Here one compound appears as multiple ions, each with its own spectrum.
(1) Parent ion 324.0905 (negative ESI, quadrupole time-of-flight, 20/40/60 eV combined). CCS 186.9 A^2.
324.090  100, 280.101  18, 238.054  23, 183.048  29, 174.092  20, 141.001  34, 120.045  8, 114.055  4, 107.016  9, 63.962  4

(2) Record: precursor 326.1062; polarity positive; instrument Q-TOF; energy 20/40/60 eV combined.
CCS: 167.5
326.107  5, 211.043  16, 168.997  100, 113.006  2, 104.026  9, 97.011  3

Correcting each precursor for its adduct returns 325.0978 from 324.0905 as [M-H]-; 325.0989 from 326.1062 as [M+H]+.
FORMULA	C15H19NO5S
FRAGMENTS	from the [M+H]+ precursor, 211.043 C10H11O3S+, 168.997 C7H5O3S+, 104.026 C7H4O+
SMILES	CC(C)S(=O)(=O)c1ccccc1C(=O)N1CCC(C(=O)O)C1
NAME	1-[2-(propane-2-sulfonyl)benzoyl]pyrrolidine-3-carboxylic acid
